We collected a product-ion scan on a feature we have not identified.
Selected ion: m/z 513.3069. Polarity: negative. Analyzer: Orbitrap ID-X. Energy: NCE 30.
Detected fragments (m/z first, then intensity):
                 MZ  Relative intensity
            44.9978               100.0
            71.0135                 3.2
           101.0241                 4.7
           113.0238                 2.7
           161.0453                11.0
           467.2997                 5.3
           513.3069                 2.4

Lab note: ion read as [M+HCOO]-, so M = 513.3069 - 44.9982 = 468.3087 Da.
Considering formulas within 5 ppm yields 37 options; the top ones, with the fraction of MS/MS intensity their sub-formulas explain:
C26H44O7 0.0 ppm, 100%
C27H48O2S2 -1.9 ppm, 100%
C23H36N10O +2.9 ppm, 100%
C27H40N4O3 -2.9 ppm, 100%
C25H47F3S2 +3.4 ppm, 100%
Coverage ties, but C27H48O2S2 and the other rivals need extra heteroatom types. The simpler C26H44O7 is right (0.0 ppm; RDBE 5).
Going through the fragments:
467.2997 C26H43O7-, loss of formic acid from the adduct (CH2O2)
161.0453 C6H9O5-, loss of C21H36O4
101.0241 C4H5O3-, loss of C23H40O6
71.0135 C3H3O2-, loss of C24H42O7
44.9978 CHO2-, loss of C26H44O7
Final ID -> CC1(O)CC23CCC4C(C)(C)C(OC5OC(CO)C(O)C(O)C5O)CCC4(C)C2CCC1C3 | C26H44O7
Biosynthetic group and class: Terpenoids; Diterpenoids
